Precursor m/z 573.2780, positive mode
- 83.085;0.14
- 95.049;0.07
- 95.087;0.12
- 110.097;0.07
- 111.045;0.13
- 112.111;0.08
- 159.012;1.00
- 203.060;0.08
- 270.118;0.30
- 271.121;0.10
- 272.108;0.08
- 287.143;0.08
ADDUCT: [2M+H]+
NEUTRAL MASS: 286.1351
FORMULA: C13H22N2O3S
PRECURSOR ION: C26H45N4O6S2+
SMILES: Cc1cc(S(=O)(=O)N2CCCC(C)C2CN)c(C)o1
INSTRUMENT: Bruker timsTOF Pro 2
COLLISION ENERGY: 60 eV
CCS: 239.9
